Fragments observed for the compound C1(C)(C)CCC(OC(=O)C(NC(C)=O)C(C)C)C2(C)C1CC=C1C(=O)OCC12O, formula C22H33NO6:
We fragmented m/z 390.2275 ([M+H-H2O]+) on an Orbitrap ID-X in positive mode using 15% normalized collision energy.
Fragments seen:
114.091 8
131.086 18
133.028 20
142.086 9
149.060 6
160.097 29
161.060 8
175.076 6
187.148 10
213.128 11
231.138 100
390.228 6
